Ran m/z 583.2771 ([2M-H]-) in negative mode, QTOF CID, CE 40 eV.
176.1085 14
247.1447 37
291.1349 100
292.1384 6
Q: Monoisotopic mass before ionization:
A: 292.1423
Q: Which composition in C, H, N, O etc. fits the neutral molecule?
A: C15H20N2O4
Q: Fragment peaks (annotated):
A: 291.1349 C15H19N2O4-; 247.1447 C14H19N2O2-; 176.1085 C11H14NO-
Q: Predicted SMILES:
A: CC(C)CC(=O)Nc1ccc(C(=O)NC(C)C(=O)O)cc1
